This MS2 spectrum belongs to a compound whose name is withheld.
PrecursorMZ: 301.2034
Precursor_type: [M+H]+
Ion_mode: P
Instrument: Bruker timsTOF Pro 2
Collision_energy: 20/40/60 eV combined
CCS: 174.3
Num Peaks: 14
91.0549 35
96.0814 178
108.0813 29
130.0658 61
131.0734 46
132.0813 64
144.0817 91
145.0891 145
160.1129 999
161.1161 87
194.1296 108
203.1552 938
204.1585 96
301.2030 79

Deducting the [M+H]+ adduct from the precursor gives 301.2034 - 1.0073 = 300.1961 Da.
Within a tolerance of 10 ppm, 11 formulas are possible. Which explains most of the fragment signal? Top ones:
C14H25FN4O2 -0.1 ppm, 25%
C15H29N2O2P -1.8 ppm, 15%
C17H24N4O +3.7 ppm, 94%
C10H21FN10 +8.8 ppm, 85%
Since C17H24N4O explains more fragment intensity than any rival, it was chosen (+3.7 ppm, RDBE 8).
Annotated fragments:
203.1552 C13H19N2+, loss of C4H6N2O
194.1296 C10H16N3O+, loss of C7H9N
160.1129 C11H14N+, loss of C6H11N3O
145.0891 C10H11N+, loss of C7H14N3O
96.0814 C6H10N+, loss of C11H15N3O
Substructures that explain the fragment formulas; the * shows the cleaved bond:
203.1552 *CN1CCC(Nc2cccc(C)c2)CC1
194.1296 *C1CCN(Cc2nnc(CC)o2)CC1
96.0814 *CN1CCC(*)CC1
What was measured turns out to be CCc1nnc(CN2CCC(Nc3cccc(C)c3)CC2)o1, i.e. C17H24N4O.
